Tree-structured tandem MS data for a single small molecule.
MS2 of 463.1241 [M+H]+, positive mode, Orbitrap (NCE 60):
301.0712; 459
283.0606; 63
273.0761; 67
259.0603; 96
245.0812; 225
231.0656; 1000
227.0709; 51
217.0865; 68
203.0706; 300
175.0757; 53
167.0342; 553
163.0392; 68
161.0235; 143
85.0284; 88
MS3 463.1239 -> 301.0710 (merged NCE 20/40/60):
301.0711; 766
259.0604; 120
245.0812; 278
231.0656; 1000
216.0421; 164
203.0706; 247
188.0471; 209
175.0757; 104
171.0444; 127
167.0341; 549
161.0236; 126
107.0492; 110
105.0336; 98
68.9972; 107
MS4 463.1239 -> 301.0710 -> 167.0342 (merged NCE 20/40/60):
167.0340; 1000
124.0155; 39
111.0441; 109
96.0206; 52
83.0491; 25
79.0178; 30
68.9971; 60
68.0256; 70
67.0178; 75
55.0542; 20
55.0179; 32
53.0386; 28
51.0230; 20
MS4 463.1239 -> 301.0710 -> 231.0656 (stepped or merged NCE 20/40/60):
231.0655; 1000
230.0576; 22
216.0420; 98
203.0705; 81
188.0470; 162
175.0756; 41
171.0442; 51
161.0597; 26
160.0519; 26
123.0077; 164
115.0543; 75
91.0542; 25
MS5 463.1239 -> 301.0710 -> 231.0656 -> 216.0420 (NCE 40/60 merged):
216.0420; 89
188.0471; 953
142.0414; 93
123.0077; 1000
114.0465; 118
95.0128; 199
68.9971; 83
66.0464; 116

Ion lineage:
C22H23O11+ -(C6H10O5)-> C16H13O6+ -(C8H6O2)-> C8H7O4+
formula	C22H22O11
smiles	COc1cc(O)c2c(=O)c(-c3ccc(O)cc3OC3OC(CO)C(O)C(O)C3O)coc2c1
